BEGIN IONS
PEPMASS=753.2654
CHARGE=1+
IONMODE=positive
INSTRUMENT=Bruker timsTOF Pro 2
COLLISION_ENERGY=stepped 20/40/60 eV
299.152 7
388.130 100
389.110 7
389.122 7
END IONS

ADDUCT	[2M+Na]+
FORMULA	C20H19N3O4
